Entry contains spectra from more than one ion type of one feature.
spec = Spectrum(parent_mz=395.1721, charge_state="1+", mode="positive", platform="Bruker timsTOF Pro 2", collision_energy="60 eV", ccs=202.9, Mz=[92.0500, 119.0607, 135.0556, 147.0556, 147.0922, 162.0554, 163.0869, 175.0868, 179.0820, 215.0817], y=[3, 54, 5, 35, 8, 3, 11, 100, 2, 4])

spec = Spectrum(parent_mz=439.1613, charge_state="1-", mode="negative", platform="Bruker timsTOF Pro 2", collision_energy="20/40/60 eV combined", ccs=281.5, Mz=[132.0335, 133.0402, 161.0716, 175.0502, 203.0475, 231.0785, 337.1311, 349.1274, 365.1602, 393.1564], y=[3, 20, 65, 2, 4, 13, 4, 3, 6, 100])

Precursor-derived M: 394.1648 from 395.1721 as [M+H]+, 394.1631 from 439.1613 as [M+HCOO]-.
- Top-ranked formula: C21H22N4O4
- Product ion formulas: from the [M+HCOO]- precursor, 393.1564 C21H21N4O4-, 365.1602 C20H21N4O3-, 231.0785 C12H11N2O3-, 161.0716 C9H9N2O-, 133.0402 C7H5N2O-
- Connectivity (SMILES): CCn1c(=O)n(CCC(=O)Nc2ccc3c(c2)NC(=O)C(C)O3)c2ccccc21
